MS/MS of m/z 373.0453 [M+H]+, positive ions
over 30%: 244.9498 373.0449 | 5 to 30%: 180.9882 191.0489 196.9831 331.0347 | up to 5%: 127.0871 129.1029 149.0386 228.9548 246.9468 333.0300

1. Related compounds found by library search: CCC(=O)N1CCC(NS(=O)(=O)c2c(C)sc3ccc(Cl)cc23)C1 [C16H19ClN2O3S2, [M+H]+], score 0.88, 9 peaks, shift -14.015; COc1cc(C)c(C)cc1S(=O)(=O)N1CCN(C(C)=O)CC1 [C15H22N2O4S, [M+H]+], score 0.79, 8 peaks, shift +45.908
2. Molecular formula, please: C15H17ClN2O3S2
3. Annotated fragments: 331.0347 C13H16ClN2O2S2+, 244.9498 C9H6ClO2S2+, 228.9548 C9H6ClOS2+
4. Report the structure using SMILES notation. c12ccc(Cl)cc1c(S(=O)(=O)NC1CCN(C(C)=O)C1)c(C)s2
5. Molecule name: N-(1-acetylpyrrolidin-3-yl)-5-chloro-2-methyl-1-benzothiophene-3-sulfonamide
6. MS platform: Bruker timsTOF Pro 2
7. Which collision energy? 20 eV
8. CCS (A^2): 179.3
